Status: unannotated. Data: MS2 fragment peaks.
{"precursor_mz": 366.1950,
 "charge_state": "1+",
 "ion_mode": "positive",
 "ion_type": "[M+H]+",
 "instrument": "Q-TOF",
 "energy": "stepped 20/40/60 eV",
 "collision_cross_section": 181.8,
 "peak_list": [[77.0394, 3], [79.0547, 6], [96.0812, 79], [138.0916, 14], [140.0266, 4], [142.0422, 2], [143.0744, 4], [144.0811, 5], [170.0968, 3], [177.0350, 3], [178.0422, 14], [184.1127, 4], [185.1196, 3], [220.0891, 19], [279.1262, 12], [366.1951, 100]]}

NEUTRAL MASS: 365.1870
PRECURSOR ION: C19H29ClN3O2+
FRAGMENTS: 220.0891 C13H15ClN+, 178.0422 C10H9ClN+, 96.0812 C6H10N+
DIAGNOSTIC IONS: 77.0394 = phenyl
FORMULA: C19H28ClN3O2
RDBE: 7
GROUPS: amide; tertiary amine; aniline nitrogen; benzene ring; morpholine; aryl chloride
SMILES: N(C(C)=O)C1CCC(Nc2ccc(Cl)c(CN3CCOCC3)c2)CC1
